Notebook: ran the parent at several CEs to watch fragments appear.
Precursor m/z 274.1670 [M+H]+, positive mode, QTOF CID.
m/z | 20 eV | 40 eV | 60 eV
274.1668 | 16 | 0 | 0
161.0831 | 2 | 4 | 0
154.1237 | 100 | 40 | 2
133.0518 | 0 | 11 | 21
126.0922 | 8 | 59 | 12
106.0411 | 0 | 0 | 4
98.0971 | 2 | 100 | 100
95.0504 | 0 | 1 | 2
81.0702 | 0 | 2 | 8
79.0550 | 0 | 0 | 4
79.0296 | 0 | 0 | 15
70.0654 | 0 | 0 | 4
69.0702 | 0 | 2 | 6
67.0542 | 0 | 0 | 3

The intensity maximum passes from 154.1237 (C9H16NO+) at low energy to 98.0971 (C6H12N+) at high energy.
Question: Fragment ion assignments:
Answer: 154.1237 C9H16NO+; 133.0518 C6H5N4+; 126.0922 C7H12NO+; 98.0971 C6H12N+; 79.0296 C4H3N2+
Question: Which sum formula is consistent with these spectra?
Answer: C14H19N5O
Question: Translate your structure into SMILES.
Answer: N#Cc1nccnc1NCCCN1CCCCCC1=O
